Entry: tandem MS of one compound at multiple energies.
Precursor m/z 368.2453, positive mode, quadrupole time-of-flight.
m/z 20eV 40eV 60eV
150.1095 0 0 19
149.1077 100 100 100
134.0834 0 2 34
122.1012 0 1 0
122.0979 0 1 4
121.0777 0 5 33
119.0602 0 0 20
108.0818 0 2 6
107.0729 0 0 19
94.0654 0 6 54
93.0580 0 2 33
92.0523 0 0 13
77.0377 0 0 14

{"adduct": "[M+H]+", "formula": "C21H29N5O", "smiles": "CCN(C)c1ccc(CN2CCC(C(=O)Nc3ccc(C)cn3)CC2)cn1"}
